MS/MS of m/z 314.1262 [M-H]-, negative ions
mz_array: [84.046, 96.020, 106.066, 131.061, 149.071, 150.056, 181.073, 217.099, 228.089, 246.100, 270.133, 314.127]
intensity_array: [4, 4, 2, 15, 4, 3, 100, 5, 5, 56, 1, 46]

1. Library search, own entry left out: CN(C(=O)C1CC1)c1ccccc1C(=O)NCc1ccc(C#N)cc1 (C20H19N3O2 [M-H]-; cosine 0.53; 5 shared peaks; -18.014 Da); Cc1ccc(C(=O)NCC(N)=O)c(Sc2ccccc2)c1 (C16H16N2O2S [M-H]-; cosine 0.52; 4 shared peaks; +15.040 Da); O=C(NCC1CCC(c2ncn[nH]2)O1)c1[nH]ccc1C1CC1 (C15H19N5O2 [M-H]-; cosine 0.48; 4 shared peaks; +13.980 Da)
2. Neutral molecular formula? C15H17N5O3
3. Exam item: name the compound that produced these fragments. 2-(N-methylcyclopropaneamido)-N-[(5-oxo-4,5-dihydro-1H-1,2,4-triazol-3-yl)methyl]benzamide
4. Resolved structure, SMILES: CN(C(=O)C1CC1)c1ccccc1C(=O)NCc1n[nH]c(=O)[nH]1
5. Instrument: Bruker timsTOF Pro 2
6. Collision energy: 20/40/60 eV combined
7. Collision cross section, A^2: 173.7
